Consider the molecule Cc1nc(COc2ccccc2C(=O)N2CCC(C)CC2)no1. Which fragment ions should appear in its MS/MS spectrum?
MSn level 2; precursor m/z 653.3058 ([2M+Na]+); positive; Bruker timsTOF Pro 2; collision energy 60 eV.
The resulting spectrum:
strong (>30%): 338.1473 [C17H21N3NaO3+]
medium (5-30%): 112.1134
weak (<5%): 120.0813 [C8H10N+] 232.1314
